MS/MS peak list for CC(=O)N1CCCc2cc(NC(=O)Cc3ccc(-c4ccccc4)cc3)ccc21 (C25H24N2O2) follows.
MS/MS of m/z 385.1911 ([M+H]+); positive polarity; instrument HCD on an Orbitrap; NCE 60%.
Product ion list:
Abundant (above 30% of base peak): 121.076 [C7H9N2+] 148.099 [C9H12N2+] 149.107 [C9H13N2+] 167.086 [C13H11+]
Less abundant (5-30%): 132.081 [C9H10N+] 147.092 [C9H11N2+] 161.071 [C9H9N2O+] 163.087 [C9H11N2O+] 191.118 [C11H15N2O+] 315.149 [C21H19N2O+]
Low abundance (below 5%): 94.065 122.060 145.076 [C9H9N2+] 155.049 [C11H7O+] 343.181 [C23H23N2O+]
